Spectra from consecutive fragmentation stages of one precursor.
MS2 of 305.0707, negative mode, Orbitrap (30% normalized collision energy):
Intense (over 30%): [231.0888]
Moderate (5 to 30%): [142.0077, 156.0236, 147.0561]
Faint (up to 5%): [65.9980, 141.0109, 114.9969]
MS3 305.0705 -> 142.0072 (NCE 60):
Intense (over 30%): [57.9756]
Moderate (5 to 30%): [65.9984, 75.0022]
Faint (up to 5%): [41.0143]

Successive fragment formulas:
C13H13N4O3S- -(C9H9NO2)-> C4H4N3OS-
Question: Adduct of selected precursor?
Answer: [M-H]-
Question: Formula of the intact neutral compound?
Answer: C13H14N4O3S
Question: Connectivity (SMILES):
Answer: COc1cccc(NC(=O)CSc2nc(=O)cc(N)[nH]2)c1
